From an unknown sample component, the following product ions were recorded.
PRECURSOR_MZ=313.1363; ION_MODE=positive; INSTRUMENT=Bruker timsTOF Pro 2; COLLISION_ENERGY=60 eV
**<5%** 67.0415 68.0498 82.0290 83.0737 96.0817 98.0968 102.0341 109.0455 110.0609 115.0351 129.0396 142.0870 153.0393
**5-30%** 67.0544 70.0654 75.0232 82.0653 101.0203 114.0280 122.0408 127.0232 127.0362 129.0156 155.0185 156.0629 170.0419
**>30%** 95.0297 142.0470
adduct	[M+H]+
neutral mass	312.1285
precursor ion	C15H19F2N2O3+
fragments	170.0419 C8H6F2NO+, 155.0185 C7H3F2NO+, 142.0470 C7H6F2N+, 95.0297 C6H4F+, 70.0654 C4H8N+
formula	C15H18F2N2O3
rdbe	7
groups	amide, methoxy, carbamate, benzene ring, piperidine, aryl fluoride
smiles	COC(=O)N1CCCC(C(=O)N(C)c2cc(F)ccc2F)C1
